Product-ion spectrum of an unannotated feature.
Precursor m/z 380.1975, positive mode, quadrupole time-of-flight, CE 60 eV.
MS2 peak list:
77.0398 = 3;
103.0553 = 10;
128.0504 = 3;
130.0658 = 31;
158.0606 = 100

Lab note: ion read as [M+H]+, so M = 380.1975 - 1.0073 = 379.1902 Da.
Tolerance 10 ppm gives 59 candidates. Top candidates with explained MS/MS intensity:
C22H25N3O3 +1.7 ppm, 100%
C20H22FN7 -4.9 ppm, 100%
C22H25F4N -5.5 ppm, 100%
Coverage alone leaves C22H25N3O3 and C20H22FN7 tied. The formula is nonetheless C22H25N3O3 (+1.7 ppm, RDBE 12).
The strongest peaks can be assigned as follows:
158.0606 C10H8NO+, loss of C12H18N2O2
130.0658 C9H8N+, loss of C13H18N2O3; indolylmethyl (quinolinium)
128.0504 C9H6N+, loss of C13H20N2O3
77.0398 C6H5+, loss of C16H21N3O3; phenyl
Q: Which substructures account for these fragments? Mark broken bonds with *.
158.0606 *C(=O)c1cn(C)c2ccccc12
130.0658 *c1cn(C)c2ccccc12
128.0504 *c1cn(C)c2ccccc12
Which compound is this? 2,5-dimethyl-N-[1-(1-methyl-1H-indole-3-carbonyl)piperidin-4-yl]furan-3-carboxamide, C22H25N3O3, SMILES Cc1cc(C(=O)NC2CCN(C(=O)c3cn(C)c4ccccc34)CC2)c(C)o1.
